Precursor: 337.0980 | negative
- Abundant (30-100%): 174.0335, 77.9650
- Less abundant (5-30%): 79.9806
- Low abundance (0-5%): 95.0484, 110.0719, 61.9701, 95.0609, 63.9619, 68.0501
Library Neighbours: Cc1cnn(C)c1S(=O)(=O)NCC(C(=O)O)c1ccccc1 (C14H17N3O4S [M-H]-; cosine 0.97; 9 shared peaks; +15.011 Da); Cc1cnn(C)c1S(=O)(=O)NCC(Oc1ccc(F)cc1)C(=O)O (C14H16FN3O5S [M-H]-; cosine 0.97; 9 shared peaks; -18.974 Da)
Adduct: [M-H]-
Candidate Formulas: C14H18N4O4S (+1.2 ppm), C17H17F3N2S (-3.5 ppm), C11H16F6N2O3 (-3.7 ppm), C19H15FN2O3 (-4.1 ppm), C10H17F2N6O3P (-4.5 ppm); 41 CHNOPSFCl formulas within 5 ppm
Formula: C14H18N4O4S
Fragments: 174.0335 C5H8N3O2S-, 79.9806 H2NO2S-, 77.9650 NO2S-
Rdbe: 8
Groups: carboxylic acid, sulfonamide, pyridine, pyrazole
Smiles: Cc1cnn(C)c1S(=O)(=O)NCC(Cc1ccccn1)C(=O)O
Instrument: Orbitrap ID-X
Collision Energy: NCE 60%
